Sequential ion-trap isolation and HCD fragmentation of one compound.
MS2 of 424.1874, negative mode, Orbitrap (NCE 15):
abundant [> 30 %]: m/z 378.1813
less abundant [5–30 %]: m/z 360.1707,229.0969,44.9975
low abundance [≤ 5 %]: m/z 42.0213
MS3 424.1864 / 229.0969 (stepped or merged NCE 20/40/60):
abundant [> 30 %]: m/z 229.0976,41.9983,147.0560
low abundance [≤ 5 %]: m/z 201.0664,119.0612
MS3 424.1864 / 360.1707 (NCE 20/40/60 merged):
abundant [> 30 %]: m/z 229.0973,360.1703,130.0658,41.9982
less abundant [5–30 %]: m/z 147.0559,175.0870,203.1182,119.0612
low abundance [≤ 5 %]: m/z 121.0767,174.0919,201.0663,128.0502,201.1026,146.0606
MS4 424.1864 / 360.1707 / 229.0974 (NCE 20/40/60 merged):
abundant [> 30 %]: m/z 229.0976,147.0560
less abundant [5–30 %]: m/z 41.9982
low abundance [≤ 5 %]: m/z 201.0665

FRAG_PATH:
C23H26N3O5-, minus C10H13NO3 gives C13H13N2O2-
C23H26N3O5-, minus CH4O3 gives C22H22N3O2-, minus C9H9N gives C13H13N2O2-
ADDUCT: [M+HCOO]-
FORMULA: C22H25N3O3
SMILES: O=C(NCc1cccc(NC(=O)C2CCC2)c1)NC1c2ccccc2CC1O
